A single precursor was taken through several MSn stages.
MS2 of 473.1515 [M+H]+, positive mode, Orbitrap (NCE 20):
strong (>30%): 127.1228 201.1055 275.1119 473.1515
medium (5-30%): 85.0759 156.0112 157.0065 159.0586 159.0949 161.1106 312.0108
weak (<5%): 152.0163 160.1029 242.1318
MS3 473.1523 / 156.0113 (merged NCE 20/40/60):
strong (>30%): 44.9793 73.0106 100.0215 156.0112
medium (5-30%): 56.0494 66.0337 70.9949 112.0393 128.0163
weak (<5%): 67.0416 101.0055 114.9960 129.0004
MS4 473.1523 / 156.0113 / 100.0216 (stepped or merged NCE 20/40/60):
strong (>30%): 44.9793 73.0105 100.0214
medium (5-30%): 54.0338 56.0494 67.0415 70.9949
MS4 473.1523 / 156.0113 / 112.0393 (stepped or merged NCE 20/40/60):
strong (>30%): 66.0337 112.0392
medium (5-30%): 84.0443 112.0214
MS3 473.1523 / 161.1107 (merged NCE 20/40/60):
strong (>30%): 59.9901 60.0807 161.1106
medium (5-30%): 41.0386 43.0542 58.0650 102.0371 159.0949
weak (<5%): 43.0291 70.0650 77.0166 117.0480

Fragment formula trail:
C19H29N4O6S2+, minus C13H23N3O4S gives C6H6NO2S+, minus C2O2 gives C4H6NS+
C19H29N4O6S2+, minus C13H23N3O4S gives C6H6NO2S+, minus CS gives C5H6NO2+
C19H29N4O6S2+, minus C12H12N2O6S gives C7H17N2S+
1. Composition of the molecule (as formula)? C19H28N4O6S2
2. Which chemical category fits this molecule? Organoheterocyclic compounds > Lactams > Beta lactams
3. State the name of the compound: Cefathiamidine
4. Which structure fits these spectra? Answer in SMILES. CC(=O)OCC1=C(C(=O)O)N2C(=O)C(NC(=O)CSC(=NC(C)C)NC(C)C)C2SC1
